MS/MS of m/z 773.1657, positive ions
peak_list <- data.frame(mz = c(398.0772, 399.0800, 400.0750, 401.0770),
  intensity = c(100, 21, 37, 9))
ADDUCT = [2M+Na]+
NEUTRAL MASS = 375.0874
FORMULA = C19H18ClNO5
INSTRUMENT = Bruker timsTOF Pro 2
COLLISION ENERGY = 40 eV
CCS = 265.8
